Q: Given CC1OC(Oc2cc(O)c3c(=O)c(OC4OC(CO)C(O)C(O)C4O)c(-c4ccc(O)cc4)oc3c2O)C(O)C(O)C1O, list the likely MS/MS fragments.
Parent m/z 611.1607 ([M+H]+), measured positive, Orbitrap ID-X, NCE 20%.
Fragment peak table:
303.0498 | 100 C15H11O7+ / 449.1073 | 9 C21H21O11+ / 85.0280 | 4 C4H5O2+
